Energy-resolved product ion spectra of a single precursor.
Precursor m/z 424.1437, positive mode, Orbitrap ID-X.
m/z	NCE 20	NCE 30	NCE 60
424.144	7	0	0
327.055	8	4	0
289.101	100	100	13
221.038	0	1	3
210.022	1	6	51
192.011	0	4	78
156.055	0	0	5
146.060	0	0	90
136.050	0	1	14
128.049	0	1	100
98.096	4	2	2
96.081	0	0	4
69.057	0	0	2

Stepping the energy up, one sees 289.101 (C15H17N2O2S+) lose its lead to 128.049 (C9H6N+).
{"adduct": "[M+H]+", "fragments": "289.101 C15H17N2O2S+; 192.011 C9H6NO2S+; 136.050 C6H6N3O+; 128.049 C9H6N+", "formula": "C21H21N5O3S", "smiles": "O=S(=O)(c1cccc2cccnc12)N1CCC(COc2ccc3nccn3n2)CC1"}
